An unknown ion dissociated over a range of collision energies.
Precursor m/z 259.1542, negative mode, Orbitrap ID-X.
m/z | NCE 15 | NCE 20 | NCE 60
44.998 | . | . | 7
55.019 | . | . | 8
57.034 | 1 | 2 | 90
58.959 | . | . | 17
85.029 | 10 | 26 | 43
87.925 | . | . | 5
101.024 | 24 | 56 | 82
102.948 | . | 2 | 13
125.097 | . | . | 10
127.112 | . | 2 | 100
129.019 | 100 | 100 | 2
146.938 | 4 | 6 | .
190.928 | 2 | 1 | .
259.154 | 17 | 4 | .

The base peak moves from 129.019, C5H5O4-, at the lowest energy to 127.112, C8H15O-, at the highest.
ADDUCT	[M-H]-
FRAGMENTS	129.019 C5H5O4-; 127.112 C8H15O-; 125.097 C8H13O-; 101.024 C4H5O3-; 85.029 C4H5O2-; 57.034 C3H5O-
FORMULA	C13H24O5
SMILES	C(=O)(O)CCC(O)C(=O)OCCCCCCCC
